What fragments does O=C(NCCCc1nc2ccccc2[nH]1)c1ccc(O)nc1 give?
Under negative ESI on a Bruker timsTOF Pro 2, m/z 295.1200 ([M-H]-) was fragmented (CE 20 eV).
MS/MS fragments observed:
(94.031,56) (C5H4NO-); (174.103,38) (C10H12N3-); (200.083,98) (C11H10N3O-); (295.119,100) (C16H15N4O2-)
CCS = 166.0
